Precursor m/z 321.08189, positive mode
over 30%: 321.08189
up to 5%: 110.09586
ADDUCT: [M+H]+
FORMULA: C16H17ClN2OS
RDBE: 9
CLASS: Benzothiophenes / 1-benzothiophenes
GROUPS: amide; tertiary amine; benzene ring; piperidine; thiophene; aryl chloride
SMILES: O=C(NC1CN2CCC1CC2)c1cc2cccc(Cl)c2s1
NAME: Encenicline
INSTRUMENT: Orbitrap ID-X
COLLISION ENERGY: 20% (normalized)
